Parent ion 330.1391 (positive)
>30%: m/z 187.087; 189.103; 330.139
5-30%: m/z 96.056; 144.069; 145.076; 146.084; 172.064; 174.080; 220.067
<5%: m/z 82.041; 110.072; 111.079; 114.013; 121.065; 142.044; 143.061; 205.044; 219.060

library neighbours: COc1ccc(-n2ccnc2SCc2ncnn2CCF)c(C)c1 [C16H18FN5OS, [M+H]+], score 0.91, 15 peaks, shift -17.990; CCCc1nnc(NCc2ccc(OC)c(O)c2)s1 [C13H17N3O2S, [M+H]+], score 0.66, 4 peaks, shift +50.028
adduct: [M+H]+
neutral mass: 329.1310
candidate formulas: C14H26Cl2FNO2 (-1.9 ppm), C16H19N5OS (+2.4 ppm), C10H22Cl2FN7 (+6.2 ppm); 46 CHNOPSFCl formulas within 10 ppm
formula: C16H19N5OS
fragments: 189.103 C11H13N2O+, 187.087 C11H11N2O+, 146.084 C9H10N2+, 145.076 C9H9N2+, 144.069 C9H8N2+, 114.013 C3H4N3S+, 110.072 C5H8N3+, 96.056 C4H6N3+
groups: methoxy; thioether; benzene ring; imidazole
smiles: CCn1ncnc1CSc1nccn1-c1ccc(OC)cc1C
instrument: Bruker timsTOF Pro 2
collision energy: 20/40/60 eV combined
ccs: 177.9
